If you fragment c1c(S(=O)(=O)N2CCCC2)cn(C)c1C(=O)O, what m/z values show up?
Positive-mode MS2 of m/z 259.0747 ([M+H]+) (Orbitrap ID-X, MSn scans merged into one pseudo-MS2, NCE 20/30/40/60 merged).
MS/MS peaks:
Major: 140.0341 188.0012 [C6H6NO4S+] | Moderate: 42.0338 [C2H4N+] 70.0649 [C4H8N+] 78.0337 [C5H4N+] 79.0415 [C5H5N+] 80.0493 [C5H6N+] 124.0392 [C6H6NO2+] 218.0611 259.0745 [C10H15N2O4S+] | Minor: 51.0229 [C4H3+] 53.0385 [C4H5+] 108.0443 [C6H6NO+] 174.0713
